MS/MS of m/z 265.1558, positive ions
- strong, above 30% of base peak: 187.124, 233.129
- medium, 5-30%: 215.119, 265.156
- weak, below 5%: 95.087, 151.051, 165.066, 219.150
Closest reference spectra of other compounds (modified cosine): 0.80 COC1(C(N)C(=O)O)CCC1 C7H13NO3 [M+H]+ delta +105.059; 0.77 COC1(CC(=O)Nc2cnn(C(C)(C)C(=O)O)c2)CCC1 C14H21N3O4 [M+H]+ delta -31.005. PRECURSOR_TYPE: [M+H]+. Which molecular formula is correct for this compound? C14H20N2O3. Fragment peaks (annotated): 233.129 C13H17N2O2+, 215.119 C13H15N2O+, 187.124 C12H15N2+, 165.066 C8H9N2O2+. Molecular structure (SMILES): COC1(C)CCCN(c2cccc(C(=O)O)n2)CC1. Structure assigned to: 6-(4-methoxy-4-methylazepan-1-yl)pyridine-2-carboxylic acid. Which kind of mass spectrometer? Bruker timsTOF Pro 2. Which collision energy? 20 eV.
